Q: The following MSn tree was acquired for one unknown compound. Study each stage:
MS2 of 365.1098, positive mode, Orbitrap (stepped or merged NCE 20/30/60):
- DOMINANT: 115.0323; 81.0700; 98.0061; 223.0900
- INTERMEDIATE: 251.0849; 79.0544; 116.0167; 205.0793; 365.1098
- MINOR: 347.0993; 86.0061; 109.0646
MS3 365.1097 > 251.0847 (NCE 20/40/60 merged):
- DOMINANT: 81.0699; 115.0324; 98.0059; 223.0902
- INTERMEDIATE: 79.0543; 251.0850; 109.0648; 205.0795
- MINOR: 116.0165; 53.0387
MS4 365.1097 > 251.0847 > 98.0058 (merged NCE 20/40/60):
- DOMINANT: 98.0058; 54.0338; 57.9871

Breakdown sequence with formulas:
C16H21N4O2S2+ -(C4H6N2S)-> C12H15N2O2S+ -(C8H11NO2)-> C4H4NS+
How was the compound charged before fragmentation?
[M+H]+
Deduce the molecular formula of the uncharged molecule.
C16H20N4O2S2
Any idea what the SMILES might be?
O=C(NCc1nccs1)C1CCC(C(=O)NCc2nccs2)CC1
